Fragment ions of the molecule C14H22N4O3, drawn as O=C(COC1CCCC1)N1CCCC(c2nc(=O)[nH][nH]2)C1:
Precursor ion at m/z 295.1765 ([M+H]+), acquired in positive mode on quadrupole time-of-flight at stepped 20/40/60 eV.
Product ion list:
mass/charge	relative abundance
227.1147	100.0
140.0819	34.8
209.1044	24.8
169.1090	18.9
181.1089	15.2
138.0667	9.6
152.0822	9.2
98.0348	6.9
112.0502	5.1
295.1769	3.2
CCS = 171.5
